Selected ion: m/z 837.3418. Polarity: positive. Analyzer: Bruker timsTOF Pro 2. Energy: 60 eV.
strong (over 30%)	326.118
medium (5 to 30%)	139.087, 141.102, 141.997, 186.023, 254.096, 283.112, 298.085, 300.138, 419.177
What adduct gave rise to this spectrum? [2M+H]+
What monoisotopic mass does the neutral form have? 418.1675
Which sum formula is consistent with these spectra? C20H26N4O4S
Which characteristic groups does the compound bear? sulfonamide; urea; benzene ring; pyridine; piperidine
Q: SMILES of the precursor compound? CCOc1ccncc1S(=O)(=O)N1CCCCC1CNC(=O)Nc1ccccc1
